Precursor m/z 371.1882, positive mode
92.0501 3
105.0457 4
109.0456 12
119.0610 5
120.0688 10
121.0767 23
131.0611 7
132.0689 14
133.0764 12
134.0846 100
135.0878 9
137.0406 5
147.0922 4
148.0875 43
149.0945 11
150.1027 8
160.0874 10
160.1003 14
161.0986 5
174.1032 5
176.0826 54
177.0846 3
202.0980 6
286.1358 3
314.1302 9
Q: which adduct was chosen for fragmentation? [M+H]+
Candidate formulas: C20H23FN4O2 (+1.1 ppm), C16H31FO6S (-4.4 ppm), C12H22N10O4 (-4.4 ppm), C14H30N2O7S (+9.6 ppm); 65 CHNOPSFCl formulas within 10 ppm
Which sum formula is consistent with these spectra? C20H23FN4O2
Major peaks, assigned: 314.1302 C17H17FN3O2+, 202.0980 C11H12N3O+, 160.0874 C9H10N3+, 150.1027 C8H12N3+, 147.0922 C9H11N2+, 137.0406 C8H6FO+, 133.0764 C8H9N2+, 109.0456 C7H6F+
Structure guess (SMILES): CN1CCN(c2cc(CNC(=O)C3Cc4cc(F)ccc4O3)ccn2)CC1
Which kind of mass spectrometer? Bruker timsTOF Pro 2
Which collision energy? 60 eV
CCS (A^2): 185.9
